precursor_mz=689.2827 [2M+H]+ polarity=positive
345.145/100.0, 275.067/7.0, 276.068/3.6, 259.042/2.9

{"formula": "C18H20N2O5", "smiles": "C(C)C(C)(C)NC(=O)c1ccc(NC(=O)c2ccc(C(=O)O)o2)cc1", "instrument": "Bruker timsTOF Pro 2", "collision_energy": "20 eV", "ccs": "266.5"}
